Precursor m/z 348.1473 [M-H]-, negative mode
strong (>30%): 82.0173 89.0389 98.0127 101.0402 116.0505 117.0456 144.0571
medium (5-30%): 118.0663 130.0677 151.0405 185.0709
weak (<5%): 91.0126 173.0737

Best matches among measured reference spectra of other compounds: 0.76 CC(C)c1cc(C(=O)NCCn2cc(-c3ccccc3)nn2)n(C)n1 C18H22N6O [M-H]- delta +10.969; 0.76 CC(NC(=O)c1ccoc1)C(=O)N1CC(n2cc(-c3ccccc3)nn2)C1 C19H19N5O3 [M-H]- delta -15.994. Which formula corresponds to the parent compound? C19H19N5O2. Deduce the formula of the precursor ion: C19H18N5O2-. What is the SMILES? NC(=O)C(Cc1ccccc1)NC(=O)Cn1cc(-c2ccccc2)nn1. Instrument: Bruker timsTOF Pro 2. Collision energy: 60 eV. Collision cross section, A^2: 186.9.
